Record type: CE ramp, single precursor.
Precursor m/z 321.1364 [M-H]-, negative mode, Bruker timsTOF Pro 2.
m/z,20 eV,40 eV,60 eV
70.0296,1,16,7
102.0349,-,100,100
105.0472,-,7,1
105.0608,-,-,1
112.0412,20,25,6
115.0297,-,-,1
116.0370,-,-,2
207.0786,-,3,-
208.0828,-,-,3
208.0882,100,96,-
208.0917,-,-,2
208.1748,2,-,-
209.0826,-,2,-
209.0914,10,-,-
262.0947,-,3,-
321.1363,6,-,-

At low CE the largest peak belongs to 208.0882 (C13H10N3-); by high CE, 102.0349 (C7H4N-) is largest.
1. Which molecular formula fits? C18H18N4O2
2. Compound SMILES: NC(=O)CCCC(=O)Nc1ccc(-n2ncc3ccccc32)cc1
